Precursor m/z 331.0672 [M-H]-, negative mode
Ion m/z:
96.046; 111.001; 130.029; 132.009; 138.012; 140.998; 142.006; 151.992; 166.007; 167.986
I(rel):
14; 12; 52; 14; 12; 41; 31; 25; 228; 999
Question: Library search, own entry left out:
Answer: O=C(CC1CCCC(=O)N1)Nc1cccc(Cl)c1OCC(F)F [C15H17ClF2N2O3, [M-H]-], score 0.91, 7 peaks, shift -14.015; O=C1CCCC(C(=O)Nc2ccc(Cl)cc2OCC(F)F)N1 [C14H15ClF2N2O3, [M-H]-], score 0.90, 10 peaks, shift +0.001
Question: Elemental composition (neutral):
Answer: C14H15ClF2N2O3
Question: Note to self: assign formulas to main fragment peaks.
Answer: 167.986 C7H3ClNO2-; 166.007 C8H5ClNO-; 142.006 C6H5ClNO-; 130.029 C8H4NO-
Question: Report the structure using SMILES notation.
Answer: O=C1CCCC(C(=O)Nc2cccc(Cl)c2OCC(F)F)N1
Question: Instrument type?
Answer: Bruker timsTOF Pro 2
Question: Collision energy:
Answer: 40 eV
Question: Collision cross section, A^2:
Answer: 170.0
